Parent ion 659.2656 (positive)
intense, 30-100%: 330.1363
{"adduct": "[2M+H]+", "formula": "C16H16FN5O2", "precursor_ion": "C32H33F2N10O4+", "fragments": "330.1363 C16H17FN5O2+", "instrument": "Bruker timsTOF Pro 2", "collision_energy": "20 eV", "ccs": "233.2"}
